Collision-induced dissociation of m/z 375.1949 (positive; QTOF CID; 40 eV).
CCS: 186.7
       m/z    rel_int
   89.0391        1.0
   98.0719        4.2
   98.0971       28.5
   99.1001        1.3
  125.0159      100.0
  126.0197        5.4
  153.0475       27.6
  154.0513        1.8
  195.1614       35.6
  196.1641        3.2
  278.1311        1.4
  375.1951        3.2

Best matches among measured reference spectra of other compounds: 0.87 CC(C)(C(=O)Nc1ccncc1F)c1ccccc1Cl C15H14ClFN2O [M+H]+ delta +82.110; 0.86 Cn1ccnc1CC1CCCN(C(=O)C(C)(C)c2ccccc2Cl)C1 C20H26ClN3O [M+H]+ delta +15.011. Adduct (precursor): [M+H]+. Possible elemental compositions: C20H27ClN4O (+0.8 ppm), C17H27F5O3 (-1.1 ppm), C13H32ClN4O4P (+7.1 ppm), C13H26N8O3S (+7.4 ppm), C19H28F2O5 (-7.6 ppm); 71 CHNOPSFCl formulas within 10 ppm. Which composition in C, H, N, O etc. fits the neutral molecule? C20H27ClN4O. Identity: 3-(2-chlorophenyl)-1-{3-[(3,5-dimethyl-1H-1,2,4-triazol-1-yl)methyl]piperidin-1-yl}-2-methylpropan-1-one. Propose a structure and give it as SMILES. Cc1nc(C)n(CC2CCCN(C(=O)C(C)Cc3ccccc3Cl)C2)n1.
